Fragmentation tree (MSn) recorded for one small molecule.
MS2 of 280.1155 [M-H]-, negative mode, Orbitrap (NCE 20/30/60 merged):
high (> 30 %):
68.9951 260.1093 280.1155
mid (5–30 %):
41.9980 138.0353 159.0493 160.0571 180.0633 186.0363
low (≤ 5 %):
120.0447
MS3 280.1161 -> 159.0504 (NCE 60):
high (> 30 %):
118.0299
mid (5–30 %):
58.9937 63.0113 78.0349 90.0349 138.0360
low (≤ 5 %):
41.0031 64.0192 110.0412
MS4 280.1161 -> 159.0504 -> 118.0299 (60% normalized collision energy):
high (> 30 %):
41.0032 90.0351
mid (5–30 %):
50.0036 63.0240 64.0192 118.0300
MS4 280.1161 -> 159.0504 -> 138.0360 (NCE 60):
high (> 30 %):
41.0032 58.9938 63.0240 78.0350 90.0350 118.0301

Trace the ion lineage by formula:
C12H17F3NO3- -(C5H10FO2)-> C7H7F2NO- -(F2H3)-> C7H4NO-
C12H17F3NO3- -(C5H10FO2)-> C7H7F2NO- -(FH2)-> C7H5FNO-
formula	C12H18F3NO3
smiles	CC(C)(C)OC(=O)N1CCC(C(=O)C(F)(F)F)CC1
